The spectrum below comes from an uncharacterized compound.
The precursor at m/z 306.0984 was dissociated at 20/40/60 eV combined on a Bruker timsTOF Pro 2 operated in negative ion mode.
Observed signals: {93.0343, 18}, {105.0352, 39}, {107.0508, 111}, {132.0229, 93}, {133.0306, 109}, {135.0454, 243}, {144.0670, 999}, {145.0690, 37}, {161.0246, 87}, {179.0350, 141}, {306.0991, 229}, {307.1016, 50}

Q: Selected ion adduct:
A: [M-H]-
Q: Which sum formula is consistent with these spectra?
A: C15H17NO6
Q: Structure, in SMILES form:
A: O=C(O)CC1CN(C(=O)Cc2ccc3c(c2)OCO3)CCO1
